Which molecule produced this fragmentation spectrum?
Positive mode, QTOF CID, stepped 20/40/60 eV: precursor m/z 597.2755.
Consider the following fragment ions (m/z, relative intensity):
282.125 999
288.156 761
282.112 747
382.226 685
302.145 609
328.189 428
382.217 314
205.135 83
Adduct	[2M+H]+
Neutral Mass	298.1351
Formula	C14H22N2O3S
Rdbe	5
Smiles	COc1cc(C)c(S(=O)(=O)N2CCCC(N)C2)c(C)c1
